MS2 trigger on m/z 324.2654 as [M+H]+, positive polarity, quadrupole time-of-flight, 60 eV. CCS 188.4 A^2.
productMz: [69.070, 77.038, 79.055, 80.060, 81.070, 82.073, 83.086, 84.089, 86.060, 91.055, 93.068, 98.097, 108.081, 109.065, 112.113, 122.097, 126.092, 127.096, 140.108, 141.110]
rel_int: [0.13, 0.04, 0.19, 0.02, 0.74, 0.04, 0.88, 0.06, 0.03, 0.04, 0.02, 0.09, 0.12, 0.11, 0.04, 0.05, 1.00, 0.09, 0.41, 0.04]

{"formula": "C18H33N3O2", "groups": "amide; urea", "smiles": "CCC1CCCCC1CNC(=O)NC1CCC(C(=O)NC)CC1"}
